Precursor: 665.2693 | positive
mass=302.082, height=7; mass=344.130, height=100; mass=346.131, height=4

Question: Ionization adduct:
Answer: [2M+Na]+
Question: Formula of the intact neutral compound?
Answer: C17H23NO3S
Question: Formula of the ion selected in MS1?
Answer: C34H46N2NaO6S2+
Question: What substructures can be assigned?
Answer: amide, sulfone, benzene ring
Question: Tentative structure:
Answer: C=C1CCN(C(=O)Cc2ccc(S(=O)(=O)C(C)C)cc2)CC1
Question: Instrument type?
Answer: Bruker timsTOF Pro 2
Question: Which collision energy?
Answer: 60 eV
Question: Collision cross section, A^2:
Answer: 249.3
